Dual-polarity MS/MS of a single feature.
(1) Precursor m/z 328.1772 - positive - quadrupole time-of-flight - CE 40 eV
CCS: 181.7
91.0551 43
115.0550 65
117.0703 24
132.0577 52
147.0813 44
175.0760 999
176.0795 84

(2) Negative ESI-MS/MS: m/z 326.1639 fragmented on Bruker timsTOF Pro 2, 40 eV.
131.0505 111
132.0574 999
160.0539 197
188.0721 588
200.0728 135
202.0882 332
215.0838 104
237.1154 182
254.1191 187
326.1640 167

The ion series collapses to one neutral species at 327.1699 from 328.1772 as [M+H]+, 327.1712 from 326.1639 as [M-H]-.
FORMULA: C17H21N5O2
FRAGMENTS: from the [M+H]+ precursor, 175.0760 C11H11O2+; 147.0813 C10H11O+; 115.0550 C9H7+; 91.0551 C7H7+
SMILES: c1(C(=O)N2CCCC(c3nnn[nH]3)C2)ccc(OC)c(C2CC2)c1
